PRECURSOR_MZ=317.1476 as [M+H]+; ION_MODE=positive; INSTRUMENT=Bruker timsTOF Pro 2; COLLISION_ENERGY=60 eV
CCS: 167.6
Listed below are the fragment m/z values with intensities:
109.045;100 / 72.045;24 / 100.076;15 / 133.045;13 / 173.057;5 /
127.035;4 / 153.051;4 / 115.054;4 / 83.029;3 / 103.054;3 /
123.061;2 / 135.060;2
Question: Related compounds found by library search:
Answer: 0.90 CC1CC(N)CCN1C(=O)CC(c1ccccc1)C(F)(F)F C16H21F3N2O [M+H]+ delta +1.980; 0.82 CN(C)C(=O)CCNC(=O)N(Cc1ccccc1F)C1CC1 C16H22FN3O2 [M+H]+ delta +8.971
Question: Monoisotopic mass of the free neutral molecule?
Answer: 316.1399
Question: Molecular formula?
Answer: C15H19F3N2O2
Question: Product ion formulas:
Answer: 133.045 C9H6F+, 100.076 C5H10NO+, 72.045 C3H6NO+
Question: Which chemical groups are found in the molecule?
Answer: amide; benzene ring; trifluoromethyl
Question: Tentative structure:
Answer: CN(C)C(=O)CCNC(=O)CC(c1ccccc1)C(F)(F)F
